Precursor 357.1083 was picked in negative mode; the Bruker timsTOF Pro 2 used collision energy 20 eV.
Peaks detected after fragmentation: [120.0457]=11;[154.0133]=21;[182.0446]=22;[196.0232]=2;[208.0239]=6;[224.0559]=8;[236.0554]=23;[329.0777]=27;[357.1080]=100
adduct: [M-H]-
formula: C19H19FN2O2S
rdbe: 11
smiles: O=C(CCNC(=O)c1ccccc1)NC1CCSc2c(F)cccc21
